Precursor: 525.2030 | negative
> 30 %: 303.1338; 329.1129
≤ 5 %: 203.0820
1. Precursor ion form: [M-H]-
2. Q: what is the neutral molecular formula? C31H30N2O6
3. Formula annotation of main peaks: 329.1129 C17H17N2O5-; 303.1338 C16H19N2O4-
4. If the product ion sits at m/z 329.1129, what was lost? C14H12O
5. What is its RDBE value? 18
6. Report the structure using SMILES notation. O=C(O)C(Cc1cn(C(=O)OC(C)(C)C)c2ccccc12)NC(=O)OCC1c2ccccc2-c2ccccc21
7. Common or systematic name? Fmoc-D-Trp(Boc)-OH
8. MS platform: Orbitrap ID-X
9. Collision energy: NCE 15%
